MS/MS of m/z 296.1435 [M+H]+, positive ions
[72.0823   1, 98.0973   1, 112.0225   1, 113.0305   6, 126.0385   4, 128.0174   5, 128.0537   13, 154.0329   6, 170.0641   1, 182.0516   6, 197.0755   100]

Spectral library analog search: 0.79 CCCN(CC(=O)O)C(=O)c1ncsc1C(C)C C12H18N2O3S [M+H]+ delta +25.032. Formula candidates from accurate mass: C14H21N3O2S (+2.6 ppm), C19H18FNO (-3.5 ppm), C6H17F4N7O2 (-6.0 ppm), C11H19F2N3O4 (+6.3 ppm); 22 CHNOPSFCl formulas within 10 ppm. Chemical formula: C14H21N3O2S. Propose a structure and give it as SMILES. CC(NC(=O)c1cnc(C(C)C)s1)C(=O)N1CCCC1. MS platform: Bruker timsTOF Pro 2. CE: 40 eV. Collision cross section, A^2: 178.7.
